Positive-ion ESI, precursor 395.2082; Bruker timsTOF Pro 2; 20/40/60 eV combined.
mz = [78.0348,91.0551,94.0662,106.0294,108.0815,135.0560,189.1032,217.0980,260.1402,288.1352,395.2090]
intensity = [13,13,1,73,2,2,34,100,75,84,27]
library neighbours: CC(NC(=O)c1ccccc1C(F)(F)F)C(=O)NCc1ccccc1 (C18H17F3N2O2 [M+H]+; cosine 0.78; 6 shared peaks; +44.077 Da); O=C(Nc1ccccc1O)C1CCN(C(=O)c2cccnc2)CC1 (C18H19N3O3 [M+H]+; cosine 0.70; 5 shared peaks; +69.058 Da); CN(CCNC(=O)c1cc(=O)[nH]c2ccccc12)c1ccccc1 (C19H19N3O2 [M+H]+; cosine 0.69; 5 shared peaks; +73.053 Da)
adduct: [M+H]+
neutral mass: 394.2005
candidate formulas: C13H28FN8O3P (+0.8 ppm), C22H26N4O3 (+1.1 ppm), C16H32Cl2N6O (-1.4 ppm), C18H30F3N2O2P (+3.1 ppm); 70 CHNOPSFCl formulas within 10 ppm
formula: C22H26N4O3
fragments: 288.1352 C15H18N3O3+; 260.1402 C14H18N3O2+; 217.0980 C12H13N2O2+; 189.1032 C11H13N2O+; 106.0294 C6H4NO+; 91.0551 C7H7+; 78.0348 C5H4N+
rdbe: 12
smiles: CC(NC(=O)C1CCCN(C(=O)c2ccncc2)C1)C(=O)NCc1ccccc1
